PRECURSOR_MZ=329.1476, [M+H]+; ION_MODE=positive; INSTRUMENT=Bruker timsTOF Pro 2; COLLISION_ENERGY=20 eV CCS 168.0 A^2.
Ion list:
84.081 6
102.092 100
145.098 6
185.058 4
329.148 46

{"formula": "C16H19F3N2O2", "name": "2-(hydroxymethyl)-N-[1-(trifluoromethyl)-2,3-dihydro-1H-inden-1-yl]pyrrolidine-1-carboxamide", "smiles": "O=C(NC1(C(F)(F)F)CCc2ccccc21)N1CCCC1CO"}
